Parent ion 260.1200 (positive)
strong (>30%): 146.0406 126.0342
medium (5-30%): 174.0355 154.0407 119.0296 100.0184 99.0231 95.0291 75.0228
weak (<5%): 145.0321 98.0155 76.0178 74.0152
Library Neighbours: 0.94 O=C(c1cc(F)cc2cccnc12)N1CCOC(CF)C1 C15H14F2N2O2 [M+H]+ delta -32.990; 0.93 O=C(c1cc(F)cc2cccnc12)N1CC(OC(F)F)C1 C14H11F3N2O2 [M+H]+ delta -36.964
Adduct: [M+H]+
Candidate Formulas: C14H14FN3O (+2.4 ppm), C6H18FN5O3S (+5.0 ppm), C17H13N3 (+6.9 ppm); 15 CHNOPSFCl formulas within 10 ppm
Formula: C14H14FN3O
Fragments: 174.0355 C10H5FNO+; 146.0406 C9H5FN+; 126.0342 C9H4N+
Smiles: O=C(c1cc(F)cc2cccnc12)N1CCNCC1
Name: 6-fluoro-8-(piperazine-1-carbonyl)quinoline
Instrument: Bruker timsTOF Pro 2
Collision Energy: 60 eV
Ccs: 154.9
